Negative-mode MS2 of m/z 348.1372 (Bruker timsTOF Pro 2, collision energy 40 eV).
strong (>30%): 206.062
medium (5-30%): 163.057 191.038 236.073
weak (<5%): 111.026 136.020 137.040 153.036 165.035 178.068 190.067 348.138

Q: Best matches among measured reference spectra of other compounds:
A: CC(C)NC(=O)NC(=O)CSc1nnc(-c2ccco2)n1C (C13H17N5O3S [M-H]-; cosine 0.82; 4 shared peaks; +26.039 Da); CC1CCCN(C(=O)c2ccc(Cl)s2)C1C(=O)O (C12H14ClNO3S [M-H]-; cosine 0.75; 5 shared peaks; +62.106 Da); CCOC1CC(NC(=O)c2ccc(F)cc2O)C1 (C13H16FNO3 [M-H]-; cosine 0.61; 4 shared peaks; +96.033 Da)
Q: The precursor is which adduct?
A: [M-H]-
Q: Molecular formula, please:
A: C17H20FN3O4
Q: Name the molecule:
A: 3-fluoro-2-hydroxy-N-{4-[3-(propan-2-yl)-1,2,4-oxadiazol-5-yl]oxan-4-yl}benzamide
Q: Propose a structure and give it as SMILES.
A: CC(C)c1noc(C2(NC(=O)c3cccc(F)c3O)CCOCC2)n1
